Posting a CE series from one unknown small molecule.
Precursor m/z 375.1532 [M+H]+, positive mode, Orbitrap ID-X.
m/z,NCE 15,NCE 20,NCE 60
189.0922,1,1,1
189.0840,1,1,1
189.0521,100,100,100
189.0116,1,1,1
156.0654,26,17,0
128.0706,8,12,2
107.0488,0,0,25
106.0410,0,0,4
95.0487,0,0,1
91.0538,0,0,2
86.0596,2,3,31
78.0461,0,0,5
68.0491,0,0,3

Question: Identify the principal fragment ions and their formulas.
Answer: 189.0521 C9H8F3O+, 156.0654 C7H10NO3+, 128.0706 C6H10NO2+, 107.0488 C7H7O+, 86.0596 C4H8NO+
Question: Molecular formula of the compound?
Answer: C17H21F3N2O4
Question: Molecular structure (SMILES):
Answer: CC(=O)N1CC(O)CC1C(=O)N(C)Cc1ccc(OCC(F)(F)F)cc1
